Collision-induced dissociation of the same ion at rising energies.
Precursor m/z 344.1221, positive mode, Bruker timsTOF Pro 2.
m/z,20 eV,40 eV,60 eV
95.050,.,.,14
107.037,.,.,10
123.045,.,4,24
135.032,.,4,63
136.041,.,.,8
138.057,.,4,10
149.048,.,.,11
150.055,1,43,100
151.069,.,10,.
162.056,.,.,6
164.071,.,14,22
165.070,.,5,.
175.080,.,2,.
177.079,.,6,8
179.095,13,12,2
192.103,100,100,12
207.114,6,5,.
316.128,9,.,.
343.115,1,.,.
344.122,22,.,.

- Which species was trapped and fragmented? [M+H]+
- Product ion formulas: 150.055 C8H8NO2+; 149.048 C8H7NO2+
- Which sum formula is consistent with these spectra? C15H16F3N3O3
- What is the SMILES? COc1ccc2c(c1)N(Cc1nc(CC(F)(F)F)no1)CC(C)O2
